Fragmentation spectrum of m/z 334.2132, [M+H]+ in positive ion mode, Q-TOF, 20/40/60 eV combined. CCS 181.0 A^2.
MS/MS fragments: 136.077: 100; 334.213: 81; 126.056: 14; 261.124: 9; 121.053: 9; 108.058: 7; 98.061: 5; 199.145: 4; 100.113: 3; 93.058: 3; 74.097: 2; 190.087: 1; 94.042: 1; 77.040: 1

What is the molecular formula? C18H27N3O3. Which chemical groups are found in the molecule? amide, lactam, methoxy, tertiary amine, benzene ring. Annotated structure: CCN(CC)CCNC(=O)C1CC(=O)N(c2ccc(OC)cc2)C1.
